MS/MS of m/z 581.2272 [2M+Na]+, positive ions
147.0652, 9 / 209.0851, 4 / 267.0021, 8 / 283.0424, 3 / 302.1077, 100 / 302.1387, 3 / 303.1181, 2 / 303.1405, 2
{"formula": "C11H16F3N3O2", "rdbe": "4", "instrument": "Bruker timsTOF Pro 2", "collision_energy": "60 eV", "ccs": "219.2"}
